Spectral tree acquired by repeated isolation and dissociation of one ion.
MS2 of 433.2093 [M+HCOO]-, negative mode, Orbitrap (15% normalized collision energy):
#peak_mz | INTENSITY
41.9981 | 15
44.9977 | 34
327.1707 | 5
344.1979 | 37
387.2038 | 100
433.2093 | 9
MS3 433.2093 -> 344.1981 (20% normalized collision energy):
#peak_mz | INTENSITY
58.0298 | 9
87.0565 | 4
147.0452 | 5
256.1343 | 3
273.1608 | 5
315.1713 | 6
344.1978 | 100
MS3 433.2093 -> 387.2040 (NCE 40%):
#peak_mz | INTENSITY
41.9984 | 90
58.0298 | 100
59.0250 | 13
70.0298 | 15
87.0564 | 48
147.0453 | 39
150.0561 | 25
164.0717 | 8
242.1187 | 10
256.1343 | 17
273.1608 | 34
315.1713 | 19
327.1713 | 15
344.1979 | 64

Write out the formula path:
C21H29N4O6- -(C2H3NO3)-> C19H26N3O3-
C21H29N4O6- -(CH2O2)-> C20H27N4O4-
Formula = C20H28N4O4
Smiles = O=C(CCNC(N)=O)NC12CCCC1N(C(=O)c1ccc(C)cc1OC)CC2
